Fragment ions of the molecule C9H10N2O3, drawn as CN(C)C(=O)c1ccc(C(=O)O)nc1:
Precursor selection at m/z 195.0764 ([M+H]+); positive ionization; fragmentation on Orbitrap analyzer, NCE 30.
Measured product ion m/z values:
72.0440/97.7 <C3H6NO+>; 140.0339/7.1; 167.0813/100.0 <C8H11N2O2+>; 195.0762/11.4 <C9H11N2O3+>
